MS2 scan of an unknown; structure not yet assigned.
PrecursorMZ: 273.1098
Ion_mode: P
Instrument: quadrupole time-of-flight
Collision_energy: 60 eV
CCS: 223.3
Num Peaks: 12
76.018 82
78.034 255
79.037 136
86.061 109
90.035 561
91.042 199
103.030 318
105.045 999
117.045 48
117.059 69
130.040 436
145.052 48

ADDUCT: [M+H]+
FORMULA: C12H12N6O2
GROUPS: amide; benzene ring
SMILES: CC(C)(C(N)=O)c1nc(-c2ccc3[nH]nnc3c2)no1
